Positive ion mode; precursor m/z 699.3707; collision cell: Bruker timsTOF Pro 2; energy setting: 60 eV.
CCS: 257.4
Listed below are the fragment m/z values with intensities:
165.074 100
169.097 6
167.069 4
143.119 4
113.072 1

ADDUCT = [2M+H]+
FORMULA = C18H27N3O2S
PRECURSOR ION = C36H55N6O4S2+
FRAGMENTS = 169.097 C8H13N2O2+; 165.074 C10H13S+; 143.119 C7H15N2O+
NAME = 1-({4H,5H,6H,7H,8H-cyclohepta[b]thiophen-2-yl}methyl)-3-(1-propanoylpyrrolidin-3-yl)urea
SMILES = CCC(=O)N1CCC(NC(=O)NCc2cc3c(s2)CCCCC3)C1
